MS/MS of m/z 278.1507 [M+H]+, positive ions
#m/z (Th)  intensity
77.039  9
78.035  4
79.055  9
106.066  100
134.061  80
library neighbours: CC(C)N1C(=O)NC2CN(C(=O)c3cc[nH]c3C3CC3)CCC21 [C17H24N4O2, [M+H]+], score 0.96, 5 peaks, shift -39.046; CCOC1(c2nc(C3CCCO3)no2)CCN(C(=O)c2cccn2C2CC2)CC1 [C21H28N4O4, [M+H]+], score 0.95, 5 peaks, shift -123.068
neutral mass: 277.1426
candidate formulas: C14H19N3O3 (+2.8 ppm), C12H24NO4P (-3.1 ppm), C12H16FN7 (-6.1 ppm), C14H19F4N (-7.0 ppm), C11H23N3O3S (-9.3 ppm); 12 CHNOPSFCl formulas within 10 ppm
formula: C14H19N3O3
fragments: 134.061 C8H8NO+, 106.066 C7H8N+, 78.035 C5H4N+, 77.039 C6H5+
smiles: CCc1cncc(C(=O)N2CC(OC)CC2C(N)=O)c1
instrument: Bruker timsTOF Pro 2
collision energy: 40 eV
ccs: 165.8
